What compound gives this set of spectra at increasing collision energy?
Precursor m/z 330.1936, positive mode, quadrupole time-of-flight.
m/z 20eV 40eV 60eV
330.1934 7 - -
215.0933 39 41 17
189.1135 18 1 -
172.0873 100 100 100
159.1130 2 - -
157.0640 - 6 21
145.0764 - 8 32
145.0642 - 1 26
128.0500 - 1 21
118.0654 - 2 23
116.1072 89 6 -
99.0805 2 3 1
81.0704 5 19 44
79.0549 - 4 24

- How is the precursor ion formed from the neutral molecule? [M+H]+
- Which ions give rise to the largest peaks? 215.0933 C11H11N4O+, 189.1135 C10H13N4+, 172.0873 C10H10N3+, 145.0764 C9H9N2+, 128.0500 C9H6N+, 118.0654 C8H8N+, 116.1072 C6H14NO+, 81.0704 C6H9+
- Provide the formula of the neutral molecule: C17H23N5O2
- Common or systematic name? 3-[1-(hydroxymethyl)cyclopentyl]-1-{1-[3-(1H-1,2,4-triazol-1-yl)phenyl]ethyl}urea
- SMILES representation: CC(NC(=O)NC1(CO)CCCC1)c1cccc(-n2cncn2)c1
